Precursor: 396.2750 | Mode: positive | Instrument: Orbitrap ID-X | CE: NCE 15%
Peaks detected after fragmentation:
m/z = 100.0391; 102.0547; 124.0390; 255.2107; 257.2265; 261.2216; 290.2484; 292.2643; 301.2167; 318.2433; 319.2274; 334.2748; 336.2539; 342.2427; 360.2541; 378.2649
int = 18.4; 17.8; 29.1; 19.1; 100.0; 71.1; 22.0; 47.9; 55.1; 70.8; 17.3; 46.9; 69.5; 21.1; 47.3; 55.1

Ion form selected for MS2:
[M+H-2H2O]+
Losses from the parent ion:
H2O (water) to 378.2649
What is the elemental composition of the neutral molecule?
C22H41NO7
From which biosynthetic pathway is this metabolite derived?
Fatty acids / Sphingolipids / Sphingoid bases
Proposed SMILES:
CCCCCCC(O)CCCCCCC=CC(O)C(O)C(O)C(NC(C)=O)C(=O)O
Identify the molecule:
Sphingofungin D
